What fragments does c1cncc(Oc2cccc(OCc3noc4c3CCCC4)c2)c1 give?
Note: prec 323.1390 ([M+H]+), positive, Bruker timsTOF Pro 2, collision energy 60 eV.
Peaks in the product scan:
LARGE [> 30 %]	77.039 / 79.042 / 79.054 / 115.055 / 130.066 / 141.059 / 158.060 / 170.060 / 172.076 / 186.056 / 200.071
MEDIUM [5–30 %]	96.045 / 133.053 / 142.066 / 159.068 / 171.068
CCS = 171.5
